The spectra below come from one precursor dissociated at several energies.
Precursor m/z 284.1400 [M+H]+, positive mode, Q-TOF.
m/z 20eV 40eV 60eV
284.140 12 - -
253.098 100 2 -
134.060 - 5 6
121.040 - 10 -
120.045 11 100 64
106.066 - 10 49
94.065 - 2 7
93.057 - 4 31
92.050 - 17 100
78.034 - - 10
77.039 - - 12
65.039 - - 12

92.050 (C6H6N+) becomes the base peak at high energy, while 253.098 (C15H13N2O2+) holds that role at low energy.
- Predicted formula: C16H17N3O2
- Which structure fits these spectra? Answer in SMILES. CNC(=O)c1ccc(NC(=O)CCc2cccnc2)cc1
